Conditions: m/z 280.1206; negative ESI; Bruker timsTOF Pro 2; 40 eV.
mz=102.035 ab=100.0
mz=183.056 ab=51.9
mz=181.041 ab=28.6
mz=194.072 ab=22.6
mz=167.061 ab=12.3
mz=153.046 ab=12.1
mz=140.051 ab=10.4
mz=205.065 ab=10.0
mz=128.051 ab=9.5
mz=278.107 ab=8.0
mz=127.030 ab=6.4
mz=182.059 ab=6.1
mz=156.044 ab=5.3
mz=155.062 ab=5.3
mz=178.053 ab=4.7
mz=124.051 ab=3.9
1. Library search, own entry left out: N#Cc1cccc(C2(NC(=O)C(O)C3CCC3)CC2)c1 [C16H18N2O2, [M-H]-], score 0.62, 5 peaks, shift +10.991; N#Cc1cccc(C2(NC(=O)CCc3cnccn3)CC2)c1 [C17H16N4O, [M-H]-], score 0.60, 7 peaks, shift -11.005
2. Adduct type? [M-H]-
3. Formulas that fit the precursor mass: C15H15N5O (+0.8 ppm), C11H20FNO6 (+1.5 ppm), C15H23NS2 (+2.4 ppm), C9H17F2N5O3 (-7.4 ppm); 18 CHNOPSFCl formulas within 10 ppm
4. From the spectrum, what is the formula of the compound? C15H15N5O
5. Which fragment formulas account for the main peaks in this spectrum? 183.056 C11H7N2O-; 167.061 C11H7N2-; 153.046 C10H5N2-; 140.051 C10H6N-; 102.035 C7H4N-
6. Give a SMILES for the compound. CCn1nncc1C(=O)NC1(c2cccc(C#N)c2)CC1
